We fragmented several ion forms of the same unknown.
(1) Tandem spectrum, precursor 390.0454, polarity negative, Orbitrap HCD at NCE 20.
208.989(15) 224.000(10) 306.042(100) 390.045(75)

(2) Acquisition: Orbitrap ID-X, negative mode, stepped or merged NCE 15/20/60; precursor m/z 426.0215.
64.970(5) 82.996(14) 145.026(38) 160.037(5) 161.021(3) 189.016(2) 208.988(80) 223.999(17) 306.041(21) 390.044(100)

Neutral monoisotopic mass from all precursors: 391.0527 from 390.0454 as [M-H]-, 391.0521 from 426.0215 as [M+Cl]-.
1. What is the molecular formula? C16H16F3NO3S2
2. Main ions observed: from the [M+Cl]- precursor, 390.044 C16H15F3NO3S2-; 64.970 HO2S-
3. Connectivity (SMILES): O=S(=O)(NCC(O)(c1cccs1)C1CC1)c1cccc(C(F)(F)F)c1
